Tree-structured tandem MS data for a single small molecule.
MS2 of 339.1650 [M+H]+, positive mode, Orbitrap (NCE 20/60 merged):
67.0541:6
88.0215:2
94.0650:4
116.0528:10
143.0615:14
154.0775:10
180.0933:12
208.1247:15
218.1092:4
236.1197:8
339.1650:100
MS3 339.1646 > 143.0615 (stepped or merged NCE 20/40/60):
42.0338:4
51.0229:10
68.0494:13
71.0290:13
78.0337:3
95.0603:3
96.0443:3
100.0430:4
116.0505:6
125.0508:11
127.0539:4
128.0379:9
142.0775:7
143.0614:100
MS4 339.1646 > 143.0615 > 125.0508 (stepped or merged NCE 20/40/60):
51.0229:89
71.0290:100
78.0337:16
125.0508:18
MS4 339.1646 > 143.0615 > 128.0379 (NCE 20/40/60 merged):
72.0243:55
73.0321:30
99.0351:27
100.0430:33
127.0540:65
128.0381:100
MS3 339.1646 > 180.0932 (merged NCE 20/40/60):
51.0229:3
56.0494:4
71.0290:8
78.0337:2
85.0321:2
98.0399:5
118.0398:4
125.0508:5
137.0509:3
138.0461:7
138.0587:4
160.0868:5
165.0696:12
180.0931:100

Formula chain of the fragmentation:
C16H24FN4OS+ -(C7H13NOS)-> C9H11FN3+
Q: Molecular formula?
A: C16H23FN4OS
Q: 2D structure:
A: CCc1ncnc(N2CCCC(C(=O)N3CCSCC3)C2)c1F
